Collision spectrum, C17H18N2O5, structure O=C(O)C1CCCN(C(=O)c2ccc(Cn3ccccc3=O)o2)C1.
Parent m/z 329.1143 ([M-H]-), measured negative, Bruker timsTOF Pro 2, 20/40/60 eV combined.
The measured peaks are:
94.030 999 C5H4NO-
174.056 173 C10H8NO2-
234.077 26 C12H12NO4-
285.125 261 C16H17N2O3-
329.115 575 C17H17N2O5-
CCS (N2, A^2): 175.9
